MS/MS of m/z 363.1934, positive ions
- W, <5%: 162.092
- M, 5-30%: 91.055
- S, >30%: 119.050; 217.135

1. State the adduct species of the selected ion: [M+H]+
2. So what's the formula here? C20H22N6O
3. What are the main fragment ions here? 217.135 C13H17N2O+, 162.092 C10H12NO+, 119.050 C8H7O+, 91.055 C7H7+
4. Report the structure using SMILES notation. Cc1ccc(C(=O)N2CCN(Cc3nnnn3-c3ccccc3)CC2)cc1
5. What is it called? 1-(4-methylbenzoyl)-4-[(1-phenyl-1H-1,2,3,4-tetrazol-5-yl)methyl]piperazine
6. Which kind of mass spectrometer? Bruker timsTOF Pro 2
7. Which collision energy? 20/40/60 eV combined
8. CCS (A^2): 193.4
